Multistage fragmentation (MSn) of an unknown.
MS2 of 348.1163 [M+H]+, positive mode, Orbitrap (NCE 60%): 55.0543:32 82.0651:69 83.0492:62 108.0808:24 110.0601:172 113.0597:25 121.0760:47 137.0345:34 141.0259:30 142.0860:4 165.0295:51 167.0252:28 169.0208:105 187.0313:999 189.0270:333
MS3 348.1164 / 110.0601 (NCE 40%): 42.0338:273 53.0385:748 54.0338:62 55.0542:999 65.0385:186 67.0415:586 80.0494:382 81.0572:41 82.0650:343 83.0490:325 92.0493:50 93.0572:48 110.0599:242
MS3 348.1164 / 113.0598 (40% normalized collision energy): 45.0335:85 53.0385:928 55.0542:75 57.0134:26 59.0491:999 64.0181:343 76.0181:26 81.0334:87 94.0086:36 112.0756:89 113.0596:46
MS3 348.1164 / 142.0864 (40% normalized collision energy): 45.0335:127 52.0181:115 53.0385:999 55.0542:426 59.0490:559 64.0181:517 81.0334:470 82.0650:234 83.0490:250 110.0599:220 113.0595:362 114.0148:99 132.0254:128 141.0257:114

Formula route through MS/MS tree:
C14H17F3N3O4+, minus C8H9F3N2O3 gives C6H8NO+
C14H17F3N3O4+, minus C8H8F3N3O2 gives C6H9O2+
C14H17F3N3O4+, minus C7H5F3N2O2 gives C7H12NO2+
Molecular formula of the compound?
C14H16F3N3O4
SMILES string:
COCC1(C(=O)O)CCN(C(=O)Nc2ccc(C(F)(F)F)nc2)C1
